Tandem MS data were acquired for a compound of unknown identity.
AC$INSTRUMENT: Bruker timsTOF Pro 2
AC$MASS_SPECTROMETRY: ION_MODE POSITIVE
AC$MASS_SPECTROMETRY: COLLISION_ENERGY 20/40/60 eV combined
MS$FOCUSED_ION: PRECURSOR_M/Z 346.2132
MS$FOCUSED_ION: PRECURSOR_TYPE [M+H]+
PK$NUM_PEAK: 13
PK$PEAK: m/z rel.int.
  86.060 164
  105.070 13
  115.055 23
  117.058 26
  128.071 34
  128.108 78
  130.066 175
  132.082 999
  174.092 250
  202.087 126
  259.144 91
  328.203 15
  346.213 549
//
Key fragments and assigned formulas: 174.092 C11H12NO+, 132.082 C9H10N+, 130.066 C9H8N+
The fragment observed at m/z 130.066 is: C9H8N+
Candidate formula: C19H27N3O3
What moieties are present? amide, tertiary amine, benzene ring, morpholine
Connectivity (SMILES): CC(=O)N1Cc2ccccc2CC1C(=O)NCC(C)N1CCOCC1
